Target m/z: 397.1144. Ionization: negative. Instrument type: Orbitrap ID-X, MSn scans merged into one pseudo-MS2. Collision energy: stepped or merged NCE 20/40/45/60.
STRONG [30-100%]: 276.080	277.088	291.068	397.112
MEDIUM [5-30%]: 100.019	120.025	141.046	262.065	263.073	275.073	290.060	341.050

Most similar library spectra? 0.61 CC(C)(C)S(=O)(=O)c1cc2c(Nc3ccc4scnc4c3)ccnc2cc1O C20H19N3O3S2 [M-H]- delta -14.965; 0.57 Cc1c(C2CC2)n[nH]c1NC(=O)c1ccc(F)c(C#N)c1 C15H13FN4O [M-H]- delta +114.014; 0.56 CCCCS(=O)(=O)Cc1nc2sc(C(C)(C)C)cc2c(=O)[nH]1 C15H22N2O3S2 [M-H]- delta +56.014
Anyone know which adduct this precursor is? [M-H]-
Deduce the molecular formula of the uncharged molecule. C20H19FN4O2S
Structure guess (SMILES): CC(C)(C)S(=O)(=O)c1ccc2nccc(Nc3n[nH]c4ccc(F)cc34)c2c1
